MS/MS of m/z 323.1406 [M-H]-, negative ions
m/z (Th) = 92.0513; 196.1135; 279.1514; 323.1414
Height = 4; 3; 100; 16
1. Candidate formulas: C19H20N2O3 (+1.5 ppm), C15H24F3O2P (+3.9 ppm), C14H26F2N2S2 (-8.2 ppm); 42 CHNOPSFCl formulas within 10 ppm
2. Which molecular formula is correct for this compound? C19H20N2O3
3. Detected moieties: carboxylic acid; amide; benzene ring; pyridine
4. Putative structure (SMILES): Cc1c(C(=O)O)cncc1C(=O)N1CCCC(C)c2ccccc21
5. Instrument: Bruker timsTOF Pro 2
6. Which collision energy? 20/40/60 eV combined
7. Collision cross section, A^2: 183.5
